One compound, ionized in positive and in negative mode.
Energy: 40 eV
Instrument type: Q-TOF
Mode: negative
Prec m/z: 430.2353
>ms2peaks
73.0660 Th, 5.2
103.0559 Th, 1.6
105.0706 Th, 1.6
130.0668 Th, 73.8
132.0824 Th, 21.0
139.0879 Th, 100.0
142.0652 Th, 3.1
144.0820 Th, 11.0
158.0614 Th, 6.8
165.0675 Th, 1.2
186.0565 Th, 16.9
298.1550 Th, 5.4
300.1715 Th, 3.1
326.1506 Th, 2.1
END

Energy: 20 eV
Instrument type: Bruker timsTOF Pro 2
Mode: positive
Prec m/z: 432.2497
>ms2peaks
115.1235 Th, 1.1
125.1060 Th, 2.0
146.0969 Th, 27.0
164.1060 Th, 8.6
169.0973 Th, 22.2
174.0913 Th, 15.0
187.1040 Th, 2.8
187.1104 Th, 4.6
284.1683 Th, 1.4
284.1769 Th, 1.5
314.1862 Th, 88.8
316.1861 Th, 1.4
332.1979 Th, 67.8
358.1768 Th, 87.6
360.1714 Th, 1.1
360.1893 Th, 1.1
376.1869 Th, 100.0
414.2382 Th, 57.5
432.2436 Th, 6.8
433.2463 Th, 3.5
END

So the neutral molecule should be 431.2426 from 430.2353 as [M-H]-, 431.2424 from 432.2497 as [M+H]+.
What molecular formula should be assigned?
C23H33N3O5
Annotated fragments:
from the [M-H]- precursor, 186.0565 C11H8NO2-; 144.0820 C10H10N-; 139.0879 C7H11N2O-; 132.0824 C9H10N-; 130.0668 C9H8N-
Enter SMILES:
CC(C)(C)OC(=O)N1CCCCC1CNC(=O)C(=O)N1CCc2ccccc2C1CO
